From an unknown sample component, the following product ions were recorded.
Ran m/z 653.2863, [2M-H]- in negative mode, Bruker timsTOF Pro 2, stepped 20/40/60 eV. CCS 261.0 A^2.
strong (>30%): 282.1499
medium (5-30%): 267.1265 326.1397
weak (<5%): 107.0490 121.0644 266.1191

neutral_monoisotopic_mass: 327.1471. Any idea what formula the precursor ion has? C38H41N2O8-. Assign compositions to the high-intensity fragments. 326.1397 C19H20NO4-; 282.1499 C18H20NO2-. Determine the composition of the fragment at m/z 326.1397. C19H20NO4-. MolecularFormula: C19H21NO4. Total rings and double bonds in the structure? 10. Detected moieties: carboxylic acid, methoxy, tertiary amine, benzene ring. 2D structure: C1c2ccc(OC)cc2CCN1C(C(=O)O)c1cccc(OC)c1.
